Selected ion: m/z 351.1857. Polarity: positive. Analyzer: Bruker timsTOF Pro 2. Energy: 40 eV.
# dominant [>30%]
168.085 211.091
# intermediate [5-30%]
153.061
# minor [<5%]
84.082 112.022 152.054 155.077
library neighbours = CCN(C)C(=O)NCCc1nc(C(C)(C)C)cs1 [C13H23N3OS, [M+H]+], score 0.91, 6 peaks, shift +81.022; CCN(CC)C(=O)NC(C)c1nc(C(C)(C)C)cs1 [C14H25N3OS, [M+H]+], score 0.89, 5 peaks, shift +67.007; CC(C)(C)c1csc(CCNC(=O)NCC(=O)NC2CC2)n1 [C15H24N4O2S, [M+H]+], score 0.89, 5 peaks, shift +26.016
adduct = [M+H]+
neutral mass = 350.1776
candidate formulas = C17H26N4O2S (+2.2 ppm), C12H26F4N4OS (+5.9 ppm), C11H26ClF3N6O (-7.0 ppm), C20H28FO2P (-7.6 ppm); 45 CHNOPSFCl formulas within 10 ppm
formula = C17H26N4O2S
fragments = 211.091 C10H15N2OS+, 168.085 C9H14NS+, 153.061 C8H11NS+
smiles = O=C1CN(C(=O)NCCc2nc(C(C)(C)C)cs2)CN1CC1CC1
